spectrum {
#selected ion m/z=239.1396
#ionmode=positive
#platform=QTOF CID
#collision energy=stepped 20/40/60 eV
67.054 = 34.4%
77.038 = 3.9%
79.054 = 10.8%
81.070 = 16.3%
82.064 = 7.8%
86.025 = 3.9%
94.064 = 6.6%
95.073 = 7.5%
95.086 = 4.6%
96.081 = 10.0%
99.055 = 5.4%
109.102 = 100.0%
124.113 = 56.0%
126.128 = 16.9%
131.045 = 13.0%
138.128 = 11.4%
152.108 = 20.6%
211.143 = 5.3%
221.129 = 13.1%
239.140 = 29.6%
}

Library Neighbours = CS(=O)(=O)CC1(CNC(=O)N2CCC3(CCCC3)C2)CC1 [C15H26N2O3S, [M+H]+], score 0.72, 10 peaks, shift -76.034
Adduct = [M+H-H2O]+
Neutral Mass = 256.1423
Formula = C12H20N2O4
Fragments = 152.108 C9H14NO+, 126.128 C8H16N+, 124.113 C8H14N+, 109.102 C8H13+, 67.054 C5H7+
Groups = amide; alcohol; carbamate; piperidine
Smiles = O=C1NC(C(=O)N2CCC(O)(CCC)CC2)CO1
